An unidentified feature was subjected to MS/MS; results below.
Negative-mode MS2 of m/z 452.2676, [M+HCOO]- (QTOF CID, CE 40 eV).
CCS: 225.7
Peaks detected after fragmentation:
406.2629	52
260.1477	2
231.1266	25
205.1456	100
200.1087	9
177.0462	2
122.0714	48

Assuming [M+HCOO]-, subtracting the adduct gives 452.2676 - 44.9982 = 407.2694 Da for the neutral.
Elemental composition C24H33N5O (+2.2 ppm, RDBE 11), picked from 26 formulas within 10 ppm.
Fragment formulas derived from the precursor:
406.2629 C24H32N5O-, loss of formic acid from the adduct (CH2O2)
231.1266 C12H15N4O-, loss of C13H19NO2
205.1456 C11H17N4-, loss of C14H17NO3
200.1087 C13H14NO-, loss of C12H20N4O2
122.0714 C6H8N3-, loss of C19H26N2O3
Record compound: 3-[1-(2,6-dimethylpyrimidin-4-yl)piperidin-4-yl]-1-[(1-methyl-1,2,3,4-tetrahydronaphthalen-1-yl)methyl]urea [C24H33N5O] Cc1cc(N2CCC(NC(=O)NCC3(C)CCCc4ccccc43)CC2)nc(C)n1
Configuration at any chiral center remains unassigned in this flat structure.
